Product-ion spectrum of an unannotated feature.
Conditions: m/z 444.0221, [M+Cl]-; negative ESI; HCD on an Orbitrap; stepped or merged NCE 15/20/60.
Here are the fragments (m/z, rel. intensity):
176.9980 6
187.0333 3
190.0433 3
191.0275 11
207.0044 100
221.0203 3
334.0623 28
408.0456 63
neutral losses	ClH (hydrogen chloride) to 408.0456
formula	C18H14F3N3OS2
smiles	O=C(CSc1ncnc2sc3c(c12)CCC3)Nc1cccc(C(F)(F)F)c1
